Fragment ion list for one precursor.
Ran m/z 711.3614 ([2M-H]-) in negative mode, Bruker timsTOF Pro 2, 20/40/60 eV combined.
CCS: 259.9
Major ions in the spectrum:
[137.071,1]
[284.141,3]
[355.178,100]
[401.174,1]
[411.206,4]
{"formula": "C19H24N4O3", "rdbe": "10", "smiles": "C(C)c1nnc(C2CCCN(C(=O)c3cc(C4CC4)[nH]c(=O)c3)C2C)o1"}
